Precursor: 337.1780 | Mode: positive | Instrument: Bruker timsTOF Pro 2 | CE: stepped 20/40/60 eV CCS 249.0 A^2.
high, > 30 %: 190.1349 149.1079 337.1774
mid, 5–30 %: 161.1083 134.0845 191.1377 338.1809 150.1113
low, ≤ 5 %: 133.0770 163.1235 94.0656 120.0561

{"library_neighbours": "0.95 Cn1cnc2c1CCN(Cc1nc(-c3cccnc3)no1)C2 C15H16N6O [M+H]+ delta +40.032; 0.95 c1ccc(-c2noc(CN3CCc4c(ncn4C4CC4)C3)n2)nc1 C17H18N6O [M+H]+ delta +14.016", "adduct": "[M+H]+", "neutral_mass": "336.1699", "formula": "C18H20N6O", "precursor_ion": "C18H21N6O+", "fragments": "190.1349 C11H16N3+, 161.1083 C10H13N2+, 149.1079 C9H13N2+, 134.0845 C8H10N2+, 133.0770 C8H9N2+", "smiles": "C1c2nc(C3CC3)n(C)c2CCN1Cc1nc(-c2ccccn2)no1"}
